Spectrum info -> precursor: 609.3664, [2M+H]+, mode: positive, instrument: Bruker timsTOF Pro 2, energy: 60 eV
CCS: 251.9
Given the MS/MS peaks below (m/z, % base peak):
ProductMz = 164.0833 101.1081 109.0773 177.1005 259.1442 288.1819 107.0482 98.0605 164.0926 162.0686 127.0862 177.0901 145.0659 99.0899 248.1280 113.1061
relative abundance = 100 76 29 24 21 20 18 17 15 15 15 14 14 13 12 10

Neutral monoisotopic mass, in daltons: 304.1787. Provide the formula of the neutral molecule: C17H24N2O3. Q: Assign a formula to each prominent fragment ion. 259.1442 C15H19N2O2+; 248.1280 C14H18NO3+; 145.0659 C10H9O+; 127.0862 C6H11N2O+; 109.0773 C6H9N2+; 107.0482 C7H7O+; 101.1081 C5H13N2+; 98.0605 C5H8NO+. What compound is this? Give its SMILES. CC=Cc1ccc(OCC(=O)N2CCNCC2C)c(OC)c1.
